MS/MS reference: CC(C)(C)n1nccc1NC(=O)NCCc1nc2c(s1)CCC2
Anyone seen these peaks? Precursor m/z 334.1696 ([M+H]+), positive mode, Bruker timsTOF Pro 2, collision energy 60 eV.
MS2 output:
(110.035 | 100)
(152.053 | 72)
(140.053 | 72)
(99.027 | 27)
(82.041 | 21)
(139.045 | 14)
(84.056 | 8)
(195.059 | 6)
(65.040 | 4)
(138.038 | 3)
(97.011 | 2)
(169.080 | 2)
